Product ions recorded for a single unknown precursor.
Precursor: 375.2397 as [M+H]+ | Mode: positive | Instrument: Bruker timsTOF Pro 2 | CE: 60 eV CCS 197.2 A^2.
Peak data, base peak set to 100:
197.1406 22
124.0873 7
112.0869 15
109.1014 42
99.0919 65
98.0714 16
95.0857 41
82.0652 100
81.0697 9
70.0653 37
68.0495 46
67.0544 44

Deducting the [M+H]+ adduct from the precursor gives 375.2397 - 1.0073 = 374.2324 Da.
Taking C20H30N4O3 from the 32 candidates at 10 ppm (+1.7 ppm error, RDBE 8).
Fragment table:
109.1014 C8H13+, loss of C12H18N4O3
99.0919 C5H11N2+, loss of C15H20N2O3
82.0652 C5H8N+, loss of C15H23N3O3
68.0495 C4H6N+, loss of C16H25N3O3
67.0544 C5H7+, loss of C15H24N4O3
For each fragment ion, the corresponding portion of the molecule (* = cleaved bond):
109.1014 *CC1CC2CCC1C2
68.0495 *C1CCN(*)C1
67.0544 *C1CCC(*)C1
What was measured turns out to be CCc1nc(CN(C(C)=O)C2CCN(C(=O)CC3CC4CCC3C4)C2)no1, i.e. C20H30N4O3.
Why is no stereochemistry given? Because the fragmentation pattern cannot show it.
